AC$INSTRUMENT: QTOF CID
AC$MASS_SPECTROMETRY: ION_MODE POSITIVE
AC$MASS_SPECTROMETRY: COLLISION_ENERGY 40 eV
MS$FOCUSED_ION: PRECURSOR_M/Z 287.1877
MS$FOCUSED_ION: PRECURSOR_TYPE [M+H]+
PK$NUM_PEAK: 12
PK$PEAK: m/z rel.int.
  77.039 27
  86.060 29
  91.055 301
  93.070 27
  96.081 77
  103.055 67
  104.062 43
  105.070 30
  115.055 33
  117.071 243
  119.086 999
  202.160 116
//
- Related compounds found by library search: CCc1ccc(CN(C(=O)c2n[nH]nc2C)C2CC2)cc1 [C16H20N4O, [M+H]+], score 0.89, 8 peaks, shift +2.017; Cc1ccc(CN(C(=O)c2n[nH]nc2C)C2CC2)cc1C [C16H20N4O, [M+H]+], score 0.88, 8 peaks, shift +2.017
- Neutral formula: C16H22N4O
- MS2 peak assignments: 202.160 C14H20N+; 119.086 C9H11+; 117.071 C9H9+; 96.081 C6H10N+; 91.055 C7H7+
- Functional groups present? alcohol; tertiary amine; benzene ring; pyrrolidine
- Structure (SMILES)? C1(O)(Cn2ccnn2)CCN(CCc2ccc(C)cc2)C1
